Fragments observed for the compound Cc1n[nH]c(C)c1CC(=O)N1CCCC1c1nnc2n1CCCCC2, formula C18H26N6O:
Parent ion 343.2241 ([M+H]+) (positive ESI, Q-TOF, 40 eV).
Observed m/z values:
     peak_mz            I   annotation
======================================
    138.1032          100     C7H12N3+
    190.1347           26    C11H16N3+
    137.0719           23     C7H9N2O+
    109.0769           19      C6H9N2+
     70.0668            6       C4H8N+
    207.1614            5    C11H19N4+
     96.0569            4      C4H6N3+
